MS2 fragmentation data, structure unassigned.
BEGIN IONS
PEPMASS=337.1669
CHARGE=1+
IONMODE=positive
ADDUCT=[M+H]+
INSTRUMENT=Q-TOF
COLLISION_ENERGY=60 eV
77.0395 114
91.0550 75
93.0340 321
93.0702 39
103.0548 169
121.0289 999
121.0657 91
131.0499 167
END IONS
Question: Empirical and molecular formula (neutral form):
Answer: C19H20N4O2
Question: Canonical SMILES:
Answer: CCOc1ccccc1C(=O)Nc1ccccc1-c1nncn1CC
Question: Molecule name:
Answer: 2-ethoxy-N-[2-(4-ethyl-4H-1,2,4-triazol-3-yl)phenyl]benzamide
